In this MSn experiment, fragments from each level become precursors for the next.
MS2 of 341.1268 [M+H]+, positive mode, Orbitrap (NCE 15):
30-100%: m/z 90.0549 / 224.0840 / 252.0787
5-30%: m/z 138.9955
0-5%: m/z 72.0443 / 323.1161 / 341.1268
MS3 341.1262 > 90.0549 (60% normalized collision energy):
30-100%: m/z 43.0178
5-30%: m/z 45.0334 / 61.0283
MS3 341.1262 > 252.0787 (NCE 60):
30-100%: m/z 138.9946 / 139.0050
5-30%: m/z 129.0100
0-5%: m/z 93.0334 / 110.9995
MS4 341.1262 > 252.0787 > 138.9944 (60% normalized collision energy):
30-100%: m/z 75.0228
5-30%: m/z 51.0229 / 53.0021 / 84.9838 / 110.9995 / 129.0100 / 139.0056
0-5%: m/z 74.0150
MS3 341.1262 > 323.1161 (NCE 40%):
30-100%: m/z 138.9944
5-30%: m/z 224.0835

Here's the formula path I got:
C16H22ClN2O4+ -(C13H14ClNO2)-> C3H8NO2+
C16H22ClN2O4+ -(C3H7NO2)-> C13H15ClNO2+ -(C6H11NO)-> C7H4ClO+
C16H22ClN2O4+ -(H2O)-> C16H20ClN2O3+
Which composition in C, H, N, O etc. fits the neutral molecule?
C16H21ClN2O4
What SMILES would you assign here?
CC(C)CC(NC(=O)c1ccc(Cl)cc1)C(=O)NCCC(=O)O
